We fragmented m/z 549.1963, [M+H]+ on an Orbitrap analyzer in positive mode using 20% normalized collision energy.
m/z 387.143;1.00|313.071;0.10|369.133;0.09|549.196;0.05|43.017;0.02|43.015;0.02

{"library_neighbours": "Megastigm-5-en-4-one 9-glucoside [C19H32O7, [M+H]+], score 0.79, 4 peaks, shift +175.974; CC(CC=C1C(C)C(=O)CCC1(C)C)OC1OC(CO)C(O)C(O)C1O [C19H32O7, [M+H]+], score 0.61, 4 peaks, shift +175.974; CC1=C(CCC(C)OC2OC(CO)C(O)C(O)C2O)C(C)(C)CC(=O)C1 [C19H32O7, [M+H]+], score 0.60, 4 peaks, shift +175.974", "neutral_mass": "548.1894", "formula": "C27H32O12", "fragments": "387.143 C21H23O7+, 369.133 C21H21O6+, 313.071 C17H13O6+", "neutral_losses": "C6H10O5 (an anhydrohexose) to 387.143, C6H12O6 (a hexose) to 369.133", "rdbe": "12", "class": "Phenylpropanoids and polyketides > Flavonoids", "smiles": "c1cc(OC)ccc1-c1oc2c(CCC(C)(C)O)c(OC3OC(CO)C(O)C(O)C3O)cc(O)c2c(=O)c1O", "name": "Maohuoside A"}
